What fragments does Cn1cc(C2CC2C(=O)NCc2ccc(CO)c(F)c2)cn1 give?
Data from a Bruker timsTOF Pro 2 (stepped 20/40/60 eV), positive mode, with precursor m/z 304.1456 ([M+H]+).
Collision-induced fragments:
304.147 10
286.136 88
257.109 8
229.115 10
149.072 100
138.072 10
123.061 9
122.069 8
121.077 46
119.061 7
111.061 18
109.045 39
95.061 20
94.065 16
91.055 16
80.050 11
CCS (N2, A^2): 163.6
